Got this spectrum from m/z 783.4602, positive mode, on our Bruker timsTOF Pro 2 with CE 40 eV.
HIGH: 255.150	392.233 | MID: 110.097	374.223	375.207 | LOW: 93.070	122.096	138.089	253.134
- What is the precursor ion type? [2M+H]+
- Calc. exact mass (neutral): 391.2260
- Elemental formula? C24H29N3O2
- What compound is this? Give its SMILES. C1CCC12CC(N)(C(=O)Nc1ccc(CC(=O)N(CC)c3ccccc3)cc1)C2
